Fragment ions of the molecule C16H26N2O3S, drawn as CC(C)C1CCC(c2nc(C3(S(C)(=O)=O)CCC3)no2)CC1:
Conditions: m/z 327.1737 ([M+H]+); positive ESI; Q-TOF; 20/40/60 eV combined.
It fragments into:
69.0696   13 "C5H9+"
81.0697   2 "C6H9+"
83.0852   11 "C6H11+"
95.0603   2 "C5H7N2+"
125.1328   4 "C9H17+"
247.1812   100 "C15H23N2O+"
327.1746   39 "C16H27N2O3S+"
Collision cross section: 180.9
